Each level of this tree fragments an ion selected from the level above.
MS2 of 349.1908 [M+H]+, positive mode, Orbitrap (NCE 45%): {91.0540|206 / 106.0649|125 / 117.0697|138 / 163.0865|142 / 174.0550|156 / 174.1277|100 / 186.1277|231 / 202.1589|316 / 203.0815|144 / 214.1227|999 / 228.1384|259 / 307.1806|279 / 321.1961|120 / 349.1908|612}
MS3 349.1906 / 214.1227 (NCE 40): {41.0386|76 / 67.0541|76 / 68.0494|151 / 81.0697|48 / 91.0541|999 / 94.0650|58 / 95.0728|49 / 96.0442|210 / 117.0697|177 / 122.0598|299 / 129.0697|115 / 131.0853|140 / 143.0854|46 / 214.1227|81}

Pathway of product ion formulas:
C22H25N2O2+, minus C8H9NO gives C14H16NO+
1. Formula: C22H24N2O2
2. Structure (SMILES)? c1cccc(N2C(=O)CC(N3CCC(Cc4ccccc4)CC3)C2=O)c1
